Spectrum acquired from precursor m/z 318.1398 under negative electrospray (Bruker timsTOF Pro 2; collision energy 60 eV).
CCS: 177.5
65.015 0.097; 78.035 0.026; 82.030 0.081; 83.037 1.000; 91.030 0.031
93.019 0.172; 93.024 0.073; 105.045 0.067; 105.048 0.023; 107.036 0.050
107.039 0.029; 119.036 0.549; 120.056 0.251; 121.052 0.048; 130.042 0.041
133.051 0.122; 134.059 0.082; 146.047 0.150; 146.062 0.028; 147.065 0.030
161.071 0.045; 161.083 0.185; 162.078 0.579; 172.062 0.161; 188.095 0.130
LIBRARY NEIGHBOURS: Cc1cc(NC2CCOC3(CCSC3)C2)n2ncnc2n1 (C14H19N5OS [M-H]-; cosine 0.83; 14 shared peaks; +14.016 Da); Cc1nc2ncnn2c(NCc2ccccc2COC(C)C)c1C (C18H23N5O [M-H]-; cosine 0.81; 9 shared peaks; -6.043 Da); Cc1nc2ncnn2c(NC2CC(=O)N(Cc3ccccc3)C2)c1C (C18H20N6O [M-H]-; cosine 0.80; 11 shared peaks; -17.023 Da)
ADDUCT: [M-H]-
CANDIDATE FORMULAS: C15H21N5OS (+1.2 ppm), C13H26N3O2PS (-3.9 ppm), C10H21F4N5S (+5.3 ppm), C15H18FN5O2 (+8.2 ppm); 31 CHNOPSFCl formulas within 10 ppm
FORMULA: C15H21N5OS
FRAGMENTS: 188.095 C9H10N5-; 172.062 C8H6N5-; 162.078 C7H8N5-; 161.083 C8H9N4-; 146.047 C6H4N5-; 133.051 C6H5N4-; 130.042 C7H4N3-
GROUPS: thioether; pyrimidine
SMILES: Cc1nc2ncnn2c(NC2CCOC3(CCSC3)C2)c1C
NAME: 5,6-dimethyl-N-{6-oxa-2-thiaspiro[4.5]decan-9-yl}-[1,2,4]triazolo[1,5-a]pyrimidin-7-amine
